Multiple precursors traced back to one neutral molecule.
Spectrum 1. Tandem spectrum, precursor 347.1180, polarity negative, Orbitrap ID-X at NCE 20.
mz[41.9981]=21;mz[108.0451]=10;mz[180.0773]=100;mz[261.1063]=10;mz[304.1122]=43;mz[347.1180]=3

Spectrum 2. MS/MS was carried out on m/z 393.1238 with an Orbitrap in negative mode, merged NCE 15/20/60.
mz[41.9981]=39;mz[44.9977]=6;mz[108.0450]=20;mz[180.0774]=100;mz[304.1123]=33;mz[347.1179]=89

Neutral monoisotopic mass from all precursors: 348.1253 from 347.1180 as [M-H]-, 348.1256 from 393.1238 as [M+HCOO]-.
1. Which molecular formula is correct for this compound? C16H20N4O3S
2. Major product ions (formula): from the [M+HCOO]- precursor, 347.1179 C16H19N4O3S-, 180.0774 C8H10N3O2-, 41.9981 CNO-
3. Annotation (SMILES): CC(Cc1ccsc1)NC(=O)NCc1cn(C2CC2)c(=O)[nH]c1=O
